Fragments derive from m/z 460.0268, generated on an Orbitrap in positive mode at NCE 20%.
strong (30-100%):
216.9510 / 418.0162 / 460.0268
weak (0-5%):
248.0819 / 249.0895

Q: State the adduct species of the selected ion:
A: [M+H]+
Q: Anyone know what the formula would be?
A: C18H14IN5O2
Q: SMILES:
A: CC(=O)Nc1nonc1-c1nc2ccccc2n1Cc1cccc(I)c1
Q: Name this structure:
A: N-{4-[1-(3-iodobenzyl)-1H-benzimidazol-2-yl]-1,2,5-oxadiazol-3-yl}acetamide
